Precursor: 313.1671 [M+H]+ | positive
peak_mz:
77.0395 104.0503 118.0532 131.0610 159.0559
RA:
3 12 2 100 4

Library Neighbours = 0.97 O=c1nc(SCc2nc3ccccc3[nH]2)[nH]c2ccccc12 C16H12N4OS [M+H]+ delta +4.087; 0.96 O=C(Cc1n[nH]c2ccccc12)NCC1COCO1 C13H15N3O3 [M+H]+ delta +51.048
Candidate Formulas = C15H25N2O3P (-1.5 ppm), C13H28O6S (-2.7 ppm), C17H20N4O2 (+3.8 ppm); 30 CHNOPSFCl formulas within 10 ppm
Formula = C17H20N4O2
Rdbe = 10
Smiles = c1[nH]c2ncccc2c1CC(=O)NC(CC)c1c(C)noc1C
Name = N-[1-(3,5-dimethyl-1,2-oxazol-4-yl)propyl]-2-{1H-pyrrolo[2,3-b]pyridin-3-yl}acetamide
Instrument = Bruker timsTOF Pro 2
Collision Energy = 60 eV
Ccs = 170.6
